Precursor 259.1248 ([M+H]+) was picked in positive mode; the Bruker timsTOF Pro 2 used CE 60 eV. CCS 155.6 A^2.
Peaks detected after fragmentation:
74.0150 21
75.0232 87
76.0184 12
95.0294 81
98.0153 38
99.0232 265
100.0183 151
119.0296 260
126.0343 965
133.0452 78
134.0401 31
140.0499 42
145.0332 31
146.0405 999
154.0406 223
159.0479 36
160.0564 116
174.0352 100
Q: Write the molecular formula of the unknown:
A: C15H15FN2O
Q: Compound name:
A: N-(cyclopropylmethyl)-6-fluoro-N-methylquinoline-8-carboxamide
Q: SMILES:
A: CN(CC1CC1)C(=O)c1cc(F)cc2cccnc12
